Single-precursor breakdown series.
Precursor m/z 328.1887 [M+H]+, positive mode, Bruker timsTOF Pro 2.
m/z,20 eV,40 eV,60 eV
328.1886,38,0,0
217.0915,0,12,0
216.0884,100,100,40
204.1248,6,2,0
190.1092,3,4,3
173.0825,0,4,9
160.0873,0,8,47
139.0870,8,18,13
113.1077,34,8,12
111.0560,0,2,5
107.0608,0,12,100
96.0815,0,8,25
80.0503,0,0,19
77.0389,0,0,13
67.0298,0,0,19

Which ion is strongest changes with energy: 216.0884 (C10H10N5O+) at the low end, 107.0608 (C6H7N2+) at the high end.
Formula	C16H21N7O
Smiles	Cc1cc(C)nc(-n2nccc2NC(=O)N2CC3CCC2CN3)n1
